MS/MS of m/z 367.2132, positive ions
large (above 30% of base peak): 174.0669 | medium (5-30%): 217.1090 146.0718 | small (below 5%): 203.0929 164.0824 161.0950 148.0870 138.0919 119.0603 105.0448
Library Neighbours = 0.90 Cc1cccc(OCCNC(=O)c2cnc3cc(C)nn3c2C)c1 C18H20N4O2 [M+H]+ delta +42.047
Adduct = [M+H]+
Formula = C21H26N4O2
Smiles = Cc1cc2ncc(C(=O)NCCOc3ccc(C(C)(C)C)cc3)c(C)n2n1
Name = N-[2-(4-tert-butylphenoxy)ethyl]-2,7-dimethylpyrazolo[1,5-a]pyrimidine-6-carboxamide
Instrument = Bruker timsTOF Pro 2
Collision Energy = 40 eV
Ccs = 189.2
